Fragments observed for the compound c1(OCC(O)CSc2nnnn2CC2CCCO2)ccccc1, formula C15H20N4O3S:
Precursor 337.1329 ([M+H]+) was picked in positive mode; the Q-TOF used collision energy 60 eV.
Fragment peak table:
{(65.039,32) [C5H5+] / (71.049,37) [C4H7O+] / (73.011,38) [C3H5S+] / (77.039,999) [C6H5+] / (79.054,369) [C6H7+] / (85.065,40) [C5H9O+] / (91.054,149) [C7H7+] / (95.049,67) [C6H7O+] / (103.055,453) [C8H7+] / (105.070,788) [C8H9+] / (107.049,89) [C7H7O+] / (115.055,70) [C9H7+] / (124.055,43) / (131.049,59) [C9H7O+] / (133.065,43) [C9H9O+] / (137.006,106)}
